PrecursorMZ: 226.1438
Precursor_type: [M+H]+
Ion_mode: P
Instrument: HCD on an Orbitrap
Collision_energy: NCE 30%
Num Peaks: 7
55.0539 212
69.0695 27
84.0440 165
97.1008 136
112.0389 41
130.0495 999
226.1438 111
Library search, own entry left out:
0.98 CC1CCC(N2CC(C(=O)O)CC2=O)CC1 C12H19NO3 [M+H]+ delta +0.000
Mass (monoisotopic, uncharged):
225.1365
So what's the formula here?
C12H19NO3
Structure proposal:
C1CCCCC(N2CC(C(=O)O)CC2=O)C1
